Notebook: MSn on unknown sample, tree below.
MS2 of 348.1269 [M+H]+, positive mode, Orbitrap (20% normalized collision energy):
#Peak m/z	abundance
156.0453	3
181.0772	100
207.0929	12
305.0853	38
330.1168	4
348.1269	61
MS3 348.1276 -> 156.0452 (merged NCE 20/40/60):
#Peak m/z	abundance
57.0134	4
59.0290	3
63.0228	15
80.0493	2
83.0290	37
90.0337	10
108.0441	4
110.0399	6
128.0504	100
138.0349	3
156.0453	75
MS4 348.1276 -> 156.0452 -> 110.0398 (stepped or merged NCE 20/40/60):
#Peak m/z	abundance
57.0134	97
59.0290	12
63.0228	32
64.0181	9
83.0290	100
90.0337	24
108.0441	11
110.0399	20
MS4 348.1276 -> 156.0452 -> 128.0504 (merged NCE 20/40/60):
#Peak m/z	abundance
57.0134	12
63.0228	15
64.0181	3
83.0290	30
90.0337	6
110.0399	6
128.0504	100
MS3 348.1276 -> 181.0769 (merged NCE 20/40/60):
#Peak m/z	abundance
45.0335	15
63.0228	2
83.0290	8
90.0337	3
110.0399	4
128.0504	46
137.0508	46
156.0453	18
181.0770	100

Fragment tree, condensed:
C18H20ClFN3O+ -(C8H14ClFN2)-> C10H6NO+ -(CO)-> C9H6N+
C18H20ClFN3O+ -(C9H10ClN)-> C9H10FN2O+
Top-ranked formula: C18H19ClFN3O. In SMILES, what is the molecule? C1CN(c2cc(Cl)ccc2C)CCN1C(=O)c1cc(C)c(F)cn1.
